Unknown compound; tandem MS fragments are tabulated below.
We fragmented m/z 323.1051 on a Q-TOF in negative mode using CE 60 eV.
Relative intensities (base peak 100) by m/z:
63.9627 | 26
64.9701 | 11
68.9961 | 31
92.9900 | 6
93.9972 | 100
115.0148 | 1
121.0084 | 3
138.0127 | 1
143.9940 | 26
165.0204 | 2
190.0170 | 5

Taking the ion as [M-H]-, the neutral mass is 323.1051 + 1.0073 = 324.1124 Da.
Q: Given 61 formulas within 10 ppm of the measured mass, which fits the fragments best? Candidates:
C13H19F3N2O2S +1.4 ppm, 99%
C10H20F4N2O3S -2.2 ppm, 97%
C9H21N6O3PS -3.0 ppm, 85%
C10H21ClN6O2S -3.5 ppm, 83%
C10H20N4O6S +6.2 ppm, 83%
The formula C13H19F3N2O2S best accounts for the observed fragments, at +1.4 ppm and RDBE 4.
Major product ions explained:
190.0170 C4H7F3NO2S-, loss of C9H11N
143.9940 C2H4F2NO2S-, loss of C11H14FN
93.9972 CH4NO2S-, loss of C12H14F3N
68.9961 CF3-, loss of C12H18N2O2S
64.9701 HO2S-, loss of C13H17F3N2
63.9627 O2S-, loss of C13H18F3N2
Substructures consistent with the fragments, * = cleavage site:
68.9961 *C(F)(F)F
This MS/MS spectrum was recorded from Cc1ccc(CC(C)N(C)S(=O)(=O)NCC(F)(F)F)cc1, which has the formula C13H19F3N2O2S.
